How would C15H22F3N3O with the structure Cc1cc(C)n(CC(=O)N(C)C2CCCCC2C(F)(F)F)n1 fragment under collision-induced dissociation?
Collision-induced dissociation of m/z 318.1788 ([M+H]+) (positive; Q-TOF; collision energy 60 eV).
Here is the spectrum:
m/z | RA [%]
----- | -----
109.077 | 100
68.050 | 16
79.055 | 13
109.046 | 13
82.065 | 12
80.050 | 9
111.062 | 8
97.077 | 4
91.055 | 4
131.068 | 3
92.051 | 3
77.039 | 3
95.030 | 3
81.070 | 2
103.036 | 2
